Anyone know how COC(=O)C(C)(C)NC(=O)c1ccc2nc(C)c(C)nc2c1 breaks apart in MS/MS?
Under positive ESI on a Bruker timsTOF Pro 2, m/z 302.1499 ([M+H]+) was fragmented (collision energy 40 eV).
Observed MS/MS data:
s (> 30 %)	157.077 [C10H9N2+]	158.084 [C10H10N2+]	173.108	185.072 [C11H9N2O+]	202.098 [C11H12N3O+]	214.134 [C13H16N3+]	242.129 [C14H16N3O+]
m (5–30 %)	197.108	199.087	201.103	225.103 [C14H13N2O+]	226.100 [C13H12N3O+]	227.106	241.121	302.150 [C16H20N3O3+]
w (≤ 5 %)	171.093	172.099	184.088 [C11H10N3+]	199.113
